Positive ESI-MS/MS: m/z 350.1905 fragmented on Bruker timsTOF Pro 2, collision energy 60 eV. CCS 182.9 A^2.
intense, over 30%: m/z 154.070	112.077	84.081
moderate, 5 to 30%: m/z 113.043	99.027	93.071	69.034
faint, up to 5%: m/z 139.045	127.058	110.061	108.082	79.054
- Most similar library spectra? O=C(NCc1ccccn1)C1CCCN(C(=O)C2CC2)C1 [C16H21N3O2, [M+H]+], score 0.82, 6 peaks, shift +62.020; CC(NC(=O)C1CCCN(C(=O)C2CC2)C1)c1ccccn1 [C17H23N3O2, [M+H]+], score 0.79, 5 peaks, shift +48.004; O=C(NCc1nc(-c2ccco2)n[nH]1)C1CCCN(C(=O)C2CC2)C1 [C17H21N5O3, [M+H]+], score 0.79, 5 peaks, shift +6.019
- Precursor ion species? [M+H]+
- State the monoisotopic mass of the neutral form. 349.1824
- Formula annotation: C18H27N3O2S
- From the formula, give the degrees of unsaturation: 7
- Propose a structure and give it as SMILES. CC(C)(C)c1csc(CNC(=O)C2CCCN(C(=O)C3CC3)C2)n1
